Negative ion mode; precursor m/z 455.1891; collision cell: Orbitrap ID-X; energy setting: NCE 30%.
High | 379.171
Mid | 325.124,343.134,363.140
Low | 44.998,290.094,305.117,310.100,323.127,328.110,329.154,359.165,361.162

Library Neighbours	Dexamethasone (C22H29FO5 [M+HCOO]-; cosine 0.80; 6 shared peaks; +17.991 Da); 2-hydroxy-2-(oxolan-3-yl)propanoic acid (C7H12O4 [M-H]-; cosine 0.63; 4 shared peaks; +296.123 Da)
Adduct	[M+HCOO]-
Formula	C22H28F2O5
Fragments	379.171 C21H25F2O4-
Class	Hydroxysteroids
Groups	ketone; alcohol; steroid-type tetracycle
Smiles	C1C(F)C2=CC(=O)C=CC2(C)C2(F)C(O)CC3(C)C(CC(C)C3(O)C(=O)CO)C12
